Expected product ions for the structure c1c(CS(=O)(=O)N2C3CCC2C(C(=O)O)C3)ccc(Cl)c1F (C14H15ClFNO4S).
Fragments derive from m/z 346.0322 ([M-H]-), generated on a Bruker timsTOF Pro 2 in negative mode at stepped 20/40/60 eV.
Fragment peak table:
abundant [over 30%] at m/z 140.0718	346.0320.
less abundant [5 to 30%] at m/z 79.9569	128.9913	143.0069	159.0014	266.0742	282.0699.
